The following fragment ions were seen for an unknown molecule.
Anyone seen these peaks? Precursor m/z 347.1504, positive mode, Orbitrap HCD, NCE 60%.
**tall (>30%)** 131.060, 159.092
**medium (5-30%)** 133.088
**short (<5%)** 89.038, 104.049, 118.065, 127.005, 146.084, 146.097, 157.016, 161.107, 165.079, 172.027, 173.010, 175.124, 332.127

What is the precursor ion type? [M]+
Formula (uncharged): C17H22ClN5O
Structure, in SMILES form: CCN(CC)c1ccc(C=NNC(=O)c2c(Cl)c(C)nn2C)cc1
